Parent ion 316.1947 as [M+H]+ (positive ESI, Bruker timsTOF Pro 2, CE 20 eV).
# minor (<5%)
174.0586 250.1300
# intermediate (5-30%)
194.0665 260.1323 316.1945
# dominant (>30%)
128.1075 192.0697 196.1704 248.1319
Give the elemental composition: C16H29NO3S
Which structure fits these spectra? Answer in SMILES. CC(C)(C)S(=O)(=O)CC(=O)N(C1CCCC1)C1CCCC1
